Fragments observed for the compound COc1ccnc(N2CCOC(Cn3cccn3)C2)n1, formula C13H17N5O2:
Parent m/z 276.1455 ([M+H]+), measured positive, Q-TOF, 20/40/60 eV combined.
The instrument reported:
large (over 30%): m/z 276.1461 [C13H18N5O2+] / 125.0712 [C6H9N2O+]
medium (5 to 30%): m/z 208.1092 [C10H14N3O2+] / 164.0842 [C8H10N3O+] / 152.0827 [C7H10N3O+] / 109.0408 [C5H5N2O+] / 107.0623 [C6H7N2+] / 95.0613 [C5H7N2+] / 93.0458 [C5H5N2+]
small (up to 5%): m/z 178.0956 / 166.0980 [C8H12N3O+] / 124.0862 [C6H10N3+] / 84.0445 [C4H6NO+] / 81.0458 [C4H5N2+] / 69.0456 [C3H5N2+]
